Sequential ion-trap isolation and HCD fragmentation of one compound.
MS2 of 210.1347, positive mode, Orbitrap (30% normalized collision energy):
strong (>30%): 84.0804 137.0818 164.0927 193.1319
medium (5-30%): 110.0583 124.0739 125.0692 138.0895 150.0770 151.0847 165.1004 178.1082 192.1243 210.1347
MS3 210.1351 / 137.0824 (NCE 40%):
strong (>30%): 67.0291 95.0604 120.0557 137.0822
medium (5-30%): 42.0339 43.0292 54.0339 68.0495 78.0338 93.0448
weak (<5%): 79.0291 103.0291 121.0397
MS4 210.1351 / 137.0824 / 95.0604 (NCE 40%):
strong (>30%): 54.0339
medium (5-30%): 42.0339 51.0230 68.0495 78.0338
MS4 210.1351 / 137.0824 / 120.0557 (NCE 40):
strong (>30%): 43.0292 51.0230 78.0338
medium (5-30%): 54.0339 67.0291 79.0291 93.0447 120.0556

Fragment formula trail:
C9H16N5O+, minus C3H7NO gives C6H9N4+, minus CH2N2 gives C5H7N2+
C9H16N5O+, minus C3H7NO gives C6H9N4+, minus H3N gives C6H6N3+
Ion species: [M+H]+. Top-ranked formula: C9H15N5O. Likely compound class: Organonitrogen compounds / Amines. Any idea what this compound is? minoxidil. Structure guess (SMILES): N=c1nc(N2CCCCC2)cc(N)n1O.
